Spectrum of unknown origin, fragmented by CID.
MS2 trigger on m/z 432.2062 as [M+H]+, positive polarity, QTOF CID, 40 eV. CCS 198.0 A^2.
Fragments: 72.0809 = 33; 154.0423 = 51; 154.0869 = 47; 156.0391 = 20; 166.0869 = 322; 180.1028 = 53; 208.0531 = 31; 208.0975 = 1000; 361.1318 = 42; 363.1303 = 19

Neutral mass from [M+H]+: 432.2062 - 1.0073 = 431.1989 Da.
Elemental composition C23H30ClN3O3 (+3.1 ppm, RDBE 10), picked from 124 formulas within 10 ppm.
Annotated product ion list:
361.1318 C19H22ClN2O3+, loss of pyrrolidine (C4H9N)
208.0975 C11H14NO3+, loss of C12H17ClN2
208.0531 C11H11ClNO+, loss of C12H20N2O2
180.1028 C10H14NO2+, loss of C13H17ClN2O
166.0869 C9H12NO2+, loss of C14H19ClN2O
154.0869 C8H12NO2+, loss of C15H19ClN2O
154.0423 C8H9ClN+, loss of C15H22N2O3
72.0809 C4H10N+, loss of C19H21ClN2O3
Matched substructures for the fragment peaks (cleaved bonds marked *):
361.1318 *C(CNC(=O)CCN1C(=O)C2CCCCC2C1=O)c1ccccc1Cl
208.0975 *C(=O)CCN1C(=O)C2CCCCC2C1=O
208.0531 *CCC(=O)NCC(*)c1ccccc1Cl
180.1028 *CCN1C(=O)C2CCCCC2C1=O
Matched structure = N-[2-(2-chlorophenyl)-2-(pyrrolidin-1-yl)ethyl]-3-(1,3-dioxo-octahydro-1H-isoindol-2-yl)propanamide, C23H30ClN3O3, O=C(CCN1C(=O)C2CCCCC2C1=O)NCC(c1ccccc1Cl)N1CCCC1
